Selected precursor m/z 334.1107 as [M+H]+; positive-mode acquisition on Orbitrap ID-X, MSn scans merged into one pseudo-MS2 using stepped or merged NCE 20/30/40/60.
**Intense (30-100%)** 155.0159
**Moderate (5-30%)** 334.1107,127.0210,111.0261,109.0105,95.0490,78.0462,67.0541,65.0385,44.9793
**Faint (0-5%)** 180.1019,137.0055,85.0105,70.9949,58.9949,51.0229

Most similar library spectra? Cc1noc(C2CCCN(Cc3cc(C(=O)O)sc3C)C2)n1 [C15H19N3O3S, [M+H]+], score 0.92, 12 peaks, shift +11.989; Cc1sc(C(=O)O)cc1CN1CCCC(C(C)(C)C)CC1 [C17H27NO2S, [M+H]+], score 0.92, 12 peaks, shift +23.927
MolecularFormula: C17H19NO4S
Molecular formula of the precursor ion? C17H20NO4S+
What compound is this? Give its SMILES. Cc1sc(C(=O)O)cc1CN(C)CC1COc2ccccc2O1
